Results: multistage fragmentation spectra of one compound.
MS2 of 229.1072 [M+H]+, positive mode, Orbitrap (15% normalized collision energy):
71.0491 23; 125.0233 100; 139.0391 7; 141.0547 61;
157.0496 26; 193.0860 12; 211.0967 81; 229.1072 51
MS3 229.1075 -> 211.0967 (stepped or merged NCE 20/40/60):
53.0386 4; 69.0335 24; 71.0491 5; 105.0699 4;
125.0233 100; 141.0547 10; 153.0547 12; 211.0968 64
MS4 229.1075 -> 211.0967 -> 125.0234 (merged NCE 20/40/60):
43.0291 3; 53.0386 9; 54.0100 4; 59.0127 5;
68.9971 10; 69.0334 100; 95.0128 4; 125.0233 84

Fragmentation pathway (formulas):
C11H17O5+ -(H2O)-> C11H15O4+ -(C5H10O)-> C6H5O3+
FORMULA: C11H16O5
CLASS: Pyranones and derivatives
SMILES: CCCC(O)C(O)c1cc(OC)cc(=O)o1
NAME: (1'S,2'R)-LL-P880gamma
